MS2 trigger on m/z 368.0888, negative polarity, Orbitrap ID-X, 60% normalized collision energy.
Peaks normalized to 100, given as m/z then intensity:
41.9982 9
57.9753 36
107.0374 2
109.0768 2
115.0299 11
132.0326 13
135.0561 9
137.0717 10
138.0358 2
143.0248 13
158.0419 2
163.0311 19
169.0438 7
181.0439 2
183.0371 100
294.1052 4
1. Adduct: [M-H]-
2. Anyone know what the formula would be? C16H17F2N3O3S
3. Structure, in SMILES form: CCCc1cc(=O)[nH]c(SCC(=O)Nc2ccc(OC(F)F)cc2)n1
4. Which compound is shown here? MMP-9-IN-1
